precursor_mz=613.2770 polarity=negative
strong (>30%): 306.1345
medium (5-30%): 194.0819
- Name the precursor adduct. [2M-H]-
- Write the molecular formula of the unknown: C16H21NO5
- What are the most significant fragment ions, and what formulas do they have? 306.1345 C16H20NO5-, 194.0819 C10H12NO3-
- Annotated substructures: carboxylic acid; amide; methoxy; benzene ring
- Any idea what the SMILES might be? COc1cc(C(=O)NC(CC(=O)O)C2CC2)cc(OC)c1C
- Instrument: Bruker timsTOF Pro 2
- Energy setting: 20/40/60 eV combined
- Collision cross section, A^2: 245.6
